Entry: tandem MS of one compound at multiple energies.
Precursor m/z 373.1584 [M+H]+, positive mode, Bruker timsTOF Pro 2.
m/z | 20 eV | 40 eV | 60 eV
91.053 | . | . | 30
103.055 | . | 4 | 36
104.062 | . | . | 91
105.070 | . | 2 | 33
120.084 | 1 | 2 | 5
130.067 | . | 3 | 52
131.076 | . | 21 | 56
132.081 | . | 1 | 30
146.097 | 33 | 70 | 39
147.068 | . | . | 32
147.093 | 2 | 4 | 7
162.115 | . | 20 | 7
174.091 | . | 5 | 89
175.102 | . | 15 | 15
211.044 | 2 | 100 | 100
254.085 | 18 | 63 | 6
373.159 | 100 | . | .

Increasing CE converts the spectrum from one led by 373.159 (C20H25N2O3S+) to one led by 211.044 (C10H11O3S+).
1. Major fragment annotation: 254.085 C12H16NO3S+; 211.044 C10H11O3S+; 174.091 C11H12NO+; 162.115 C10H14N2+; 147.068 C9H9NO+; 146.097 C10H12N+; 132.081 C9H10N+; 105.070 C8H9+
2. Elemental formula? C20H24N2O3S
3. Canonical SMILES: CCc1ccc(C(=O)N2CCN(C)c3ccccc3C2)cc1S(C)(=O)=O
